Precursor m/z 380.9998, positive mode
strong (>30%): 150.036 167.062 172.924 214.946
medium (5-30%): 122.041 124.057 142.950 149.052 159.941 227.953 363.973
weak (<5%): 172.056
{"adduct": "[M+H]+", "formula": "C14H10BrFN4O3", "fragments": "227.953 C7H5BrN2O2+; 167.062 C8H8FN2O+; 150.036 C8H5FNO+", "smiles": "NC(=O)c1cc(NCc2nnc(-c3ccc(Br)o3)o2)ccc1F", "instrument": "Bruker timsTOF Pro 2", "collision_energy": "40 eV", "ccs": "176.7"}
